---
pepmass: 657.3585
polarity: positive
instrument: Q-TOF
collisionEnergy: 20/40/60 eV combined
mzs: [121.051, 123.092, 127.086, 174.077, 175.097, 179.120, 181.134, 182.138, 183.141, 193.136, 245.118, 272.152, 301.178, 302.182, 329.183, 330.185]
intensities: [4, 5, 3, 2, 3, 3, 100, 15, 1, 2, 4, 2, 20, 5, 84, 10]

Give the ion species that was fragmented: [2M+H]+
neutral_monoisotopic_mass: 328.1760
Formula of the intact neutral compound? C15H20N8O
Give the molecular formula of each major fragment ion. 329.183 C15H21N8O+; 181.134 C10H17N2O+; 179.120 C10H15N2O+; 123.092 C7H11N2+
Which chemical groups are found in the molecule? methoxy, imidazole
Name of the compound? 2-(3,3-dimethyl-1-{[1,2,3,4]tetrazolo[1,5-a]pyrazin-8-yl}azetidin-2-yl)-1-(2-methoxyethyl)-1H-imidazole
Give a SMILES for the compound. n1nnn2ccnc(N3CC(C)(C)C3c3nccn3CCOC)c12
